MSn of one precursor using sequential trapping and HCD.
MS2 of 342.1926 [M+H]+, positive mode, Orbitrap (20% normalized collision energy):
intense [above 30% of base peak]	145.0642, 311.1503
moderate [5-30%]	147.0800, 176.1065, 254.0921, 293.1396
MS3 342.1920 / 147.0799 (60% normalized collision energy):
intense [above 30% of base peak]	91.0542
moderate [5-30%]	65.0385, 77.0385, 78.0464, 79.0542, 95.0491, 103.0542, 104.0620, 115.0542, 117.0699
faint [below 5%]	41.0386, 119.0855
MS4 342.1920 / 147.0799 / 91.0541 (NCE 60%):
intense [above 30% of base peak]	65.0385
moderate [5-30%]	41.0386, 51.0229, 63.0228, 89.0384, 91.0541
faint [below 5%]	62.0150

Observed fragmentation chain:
C18H24N5O2+, minus C8H13N5O gives C10H11O+, minus C3H4O gives C7H7+
What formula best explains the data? C18H23N5O2
Which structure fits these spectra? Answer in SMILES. CNCc1c(C)cc(C(=O)Nc2cn[nH]c2C(=O)NC2CC2)cc1C
